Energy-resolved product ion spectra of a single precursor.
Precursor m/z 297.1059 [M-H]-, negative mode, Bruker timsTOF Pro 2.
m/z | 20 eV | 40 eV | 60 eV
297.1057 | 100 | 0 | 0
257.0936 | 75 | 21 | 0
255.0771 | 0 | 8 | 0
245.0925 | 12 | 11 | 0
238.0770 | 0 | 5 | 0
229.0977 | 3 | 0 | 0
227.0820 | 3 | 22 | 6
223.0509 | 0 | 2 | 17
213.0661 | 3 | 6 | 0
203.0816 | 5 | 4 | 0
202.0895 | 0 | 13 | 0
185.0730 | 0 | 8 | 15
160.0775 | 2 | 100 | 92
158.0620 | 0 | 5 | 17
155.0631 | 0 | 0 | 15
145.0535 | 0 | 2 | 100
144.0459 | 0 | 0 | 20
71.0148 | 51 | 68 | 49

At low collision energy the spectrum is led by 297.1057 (C14H15F2N2O3-); at high energy, 145.0535 (C9H7NO-) takes over.
Assign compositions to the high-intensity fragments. 257.0936 C14H13N2O3-; 245.0925 C13H13N2O3-; 227.0820 C13H11N2O2-; 145.0535 C9H7NO-; 144.0459 C9H6NO-; 71.0148 C3H3O2-
Q: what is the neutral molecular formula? C14H16F2N2O3
Please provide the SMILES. CN1C(=O)CCc2cc(C(=O)NCC(O)C(F)F)ccc21
Identify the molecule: N-(3,3-difluoro-2-hydroxypropyl)-1-methyl-2-oxo-1,2,3,4-tetrahydroquinoline-6-carboxamide
